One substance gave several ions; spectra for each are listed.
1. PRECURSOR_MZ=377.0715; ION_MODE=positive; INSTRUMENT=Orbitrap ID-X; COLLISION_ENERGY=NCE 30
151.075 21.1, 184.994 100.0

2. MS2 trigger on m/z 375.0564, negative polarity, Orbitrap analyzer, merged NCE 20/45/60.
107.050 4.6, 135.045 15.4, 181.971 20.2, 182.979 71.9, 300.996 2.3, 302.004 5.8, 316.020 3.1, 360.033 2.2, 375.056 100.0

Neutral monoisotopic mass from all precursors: 376.0642 from 377.0715 as [M+H]+, 376.0637 from 375.0564 as [M-H]-.
{"formula": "C18H17ClN2O3S", "fragments": "from the [M-H]- precursor, 316.020 C16H11ClNO2S-; 182.979 C7H4ClN2S-; 181.971 C7H3ClN2S-; 135.045 C8H7O2-; 107.050 C7H7O-", "class": "Methoxybenzenes", "smiles": "c1c(Cl)ccc2nc(NC(=O)CCc3ccc(OC)c(OC)c3)sc12"}
